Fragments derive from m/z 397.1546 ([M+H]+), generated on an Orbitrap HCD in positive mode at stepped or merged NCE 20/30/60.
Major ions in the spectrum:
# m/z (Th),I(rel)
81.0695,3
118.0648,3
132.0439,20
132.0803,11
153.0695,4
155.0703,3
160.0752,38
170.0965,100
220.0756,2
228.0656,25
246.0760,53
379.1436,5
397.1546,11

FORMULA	C25H20N2O3
SMILES	N(C(=O)c1c(O)c2cccc3c2n(c1=O)CCC3)c1ccccc1-c1ccccc1
